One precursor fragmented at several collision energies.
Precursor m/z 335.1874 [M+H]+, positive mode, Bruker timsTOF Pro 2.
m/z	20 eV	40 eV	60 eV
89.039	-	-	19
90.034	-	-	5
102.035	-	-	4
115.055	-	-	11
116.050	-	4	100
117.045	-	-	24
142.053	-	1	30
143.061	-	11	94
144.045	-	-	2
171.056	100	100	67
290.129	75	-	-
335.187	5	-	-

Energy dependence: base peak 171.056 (C10H7N2O+) at low CE -> 116.050 (C8H6N+) at high CE.
FRAGMENTS	290.129 C18H16N3O+; 171.056 C10H7N2O+; 143.061 C9H7N2+; 142.053 C9H6N2+; 116.050 C8H6N+; 115.055 C9H7+; 89.039 C7H5+
FORMULA	C20H22N4O
SMILES	CN(C)C(CNC(=O)c1ccc(-n2cccn2)cc1)c1ccccc1
